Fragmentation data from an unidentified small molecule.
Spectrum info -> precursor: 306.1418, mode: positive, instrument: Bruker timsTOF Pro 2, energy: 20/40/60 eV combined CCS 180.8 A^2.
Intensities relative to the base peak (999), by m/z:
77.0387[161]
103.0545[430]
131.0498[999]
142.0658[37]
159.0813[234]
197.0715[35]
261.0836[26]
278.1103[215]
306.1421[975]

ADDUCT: [M+H]+
NEUTRAL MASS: 305.1340
PRECURSOR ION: C16H18F2N3O+
FRAGMENTS: 278.1103 C14H14F2N3O+, 159.0813 C11H11O+, 131.0498 C9H7O+, 103.0545 C8H7+, 77.0387 C6H5+
NEUTRAL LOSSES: C2H4 (ethylene) to 278.1103
DIAGNOSTIC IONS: 77.0387 = phenyl
FORMULA: C16H17F2N3O
RDBE: 9
GROUPS: amide; benzene ring; pyrazole
SMILES: O=C(Nc1cnn(CC(F)F)c1)c1ccc(C2CCC2)cc1
